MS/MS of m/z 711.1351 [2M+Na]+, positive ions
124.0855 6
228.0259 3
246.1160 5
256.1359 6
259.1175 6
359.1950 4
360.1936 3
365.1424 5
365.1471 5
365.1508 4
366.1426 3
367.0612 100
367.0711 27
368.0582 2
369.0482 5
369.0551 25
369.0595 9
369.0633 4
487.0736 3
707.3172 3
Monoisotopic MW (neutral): 344.0728
Which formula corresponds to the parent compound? C18H14ClFN2O2
Which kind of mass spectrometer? Bruker timsTOF Pro 2
Collision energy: 20/40/60 eV combined
CCS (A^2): 267.1
